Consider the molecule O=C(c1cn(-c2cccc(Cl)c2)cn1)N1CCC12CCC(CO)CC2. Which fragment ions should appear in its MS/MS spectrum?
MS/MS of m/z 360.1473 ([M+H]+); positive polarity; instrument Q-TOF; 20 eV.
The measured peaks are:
large [> 30 %] | 222.0436, 234.0436, 360.1478
medium [5–30 %] | 121.1016, 205.0170
